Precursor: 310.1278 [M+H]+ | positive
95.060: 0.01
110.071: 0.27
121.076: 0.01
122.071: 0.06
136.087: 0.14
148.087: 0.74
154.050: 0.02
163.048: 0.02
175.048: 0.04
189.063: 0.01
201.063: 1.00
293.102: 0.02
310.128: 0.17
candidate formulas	C9H20FN7S2 (-0.1 ppm), C14H14F3N5 (+1.3 ppm), C15H19NO6 (-2.3 ppm), C11H15F4N5O (-2.4 ppm), C11H16ClN9 (-3.9 ppm); 12 CHNOPSFCl formulas within 5 ppm
formula	C14H14F3N5
smiles	Cc1cc(NC2CN(c3cc(C(F)(F)F)ccn3)C2)ncn1
instrument	Orbitrap ID-X
collision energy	NCE 30
